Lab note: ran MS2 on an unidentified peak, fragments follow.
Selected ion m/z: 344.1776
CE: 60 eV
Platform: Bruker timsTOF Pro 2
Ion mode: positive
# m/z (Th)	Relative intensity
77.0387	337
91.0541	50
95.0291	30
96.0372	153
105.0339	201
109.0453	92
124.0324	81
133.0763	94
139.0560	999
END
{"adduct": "[M+H]+", "formula": "C19H22FN3O2", "name": "N-ethyl-6-{[(3-fluoro-4-methoxyphenyl)methyl]amino}-2,3-dihydro-1H-indole-1-carboxamide", "smiles": "CCNC(=O)N1CCc2ccc(NCc3ccc(OC)c(F)c3)cc21"}
